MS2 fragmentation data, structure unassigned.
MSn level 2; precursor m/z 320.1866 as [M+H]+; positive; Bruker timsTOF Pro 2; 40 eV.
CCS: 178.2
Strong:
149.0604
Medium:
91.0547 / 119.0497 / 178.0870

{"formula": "C18H25NO4", "smiles": "COC(=O)c1cccc(CN2CC(O)C(O)CC23CCCC3)c1"}
